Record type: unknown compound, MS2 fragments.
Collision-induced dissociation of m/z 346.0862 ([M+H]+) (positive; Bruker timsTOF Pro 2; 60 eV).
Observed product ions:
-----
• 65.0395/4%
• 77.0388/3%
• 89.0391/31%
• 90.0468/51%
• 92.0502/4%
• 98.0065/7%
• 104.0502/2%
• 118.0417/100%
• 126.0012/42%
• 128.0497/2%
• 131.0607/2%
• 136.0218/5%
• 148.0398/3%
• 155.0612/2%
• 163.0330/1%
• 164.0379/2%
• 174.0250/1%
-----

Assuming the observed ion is [M+H]+, M is 346.0862 - 1.0073 = 345.0789 Da.
Mass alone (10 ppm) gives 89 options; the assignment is C16H15N3O4S, error +1.7 ppm, RDBE 11.
Fragment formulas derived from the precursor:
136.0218 C7H6NS+, loss of C9H10N2O4
126.0012 C5H4NOS+, loss of C11H12N2O3
98.0065 C4H4NS+, loss of C12H12N2O4
92.0502 C6H6N+, loss of C10H10N2O4S
90.0468 C7H6+, loss of C9H10N3O4S
89.0391 C7H5+, loss of C9H11N3O4S
The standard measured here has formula C16H15N3O4S and structure Cc1ccc([N+](=O)[O-])c(C(=O)Nc2sccc2C(=O)NC2CC2)c1.
